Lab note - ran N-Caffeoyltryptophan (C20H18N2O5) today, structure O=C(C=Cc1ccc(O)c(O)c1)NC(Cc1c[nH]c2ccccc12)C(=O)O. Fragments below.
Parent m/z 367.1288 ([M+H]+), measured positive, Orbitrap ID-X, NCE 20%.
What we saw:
163.0385 100
205.0969 17
188.0703 15
159.0912 4
